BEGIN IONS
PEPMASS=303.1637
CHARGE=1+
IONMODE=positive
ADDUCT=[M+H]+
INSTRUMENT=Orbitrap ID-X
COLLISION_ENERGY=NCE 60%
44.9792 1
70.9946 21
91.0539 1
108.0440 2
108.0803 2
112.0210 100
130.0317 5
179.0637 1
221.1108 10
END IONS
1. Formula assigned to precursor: C16H23N4S+
2. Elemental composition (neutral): C16H22N4S
3. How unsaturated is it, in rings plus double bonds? 8
4. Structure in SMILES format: Cc1cnn(C2CC3CCC(C2)N3Cc2csc(C)n2)c1
